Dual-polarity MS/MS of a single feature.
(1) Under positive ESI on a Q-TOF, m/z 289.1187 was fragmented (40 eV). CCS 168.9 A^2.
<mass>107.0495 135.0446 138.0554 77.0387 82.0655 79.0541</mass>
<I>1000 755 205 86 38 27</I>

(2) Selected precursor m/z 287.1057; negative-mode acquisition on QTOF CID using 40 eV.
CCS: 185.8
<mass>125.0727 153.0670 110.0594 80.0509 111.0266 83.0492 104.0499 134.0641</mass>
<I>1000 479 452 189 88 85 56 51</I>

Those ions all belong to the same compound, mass 288.1114 from 289.1187 as [M+H]+, 288.1130 from 287.1057 as [M-H]-.
formula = C15H16N2O4
fragments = from the [M+H]+ precursor, 138.0554 C7H8NO2+; 135.0446 C8H7O2+; 107.0495 C7H7O+; 82.0655 C5H8N+; 77.0387 C6H5+
smiles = CC(C)c1ocnc1C(=O)NCc1ccc(C(=O)O)cc1
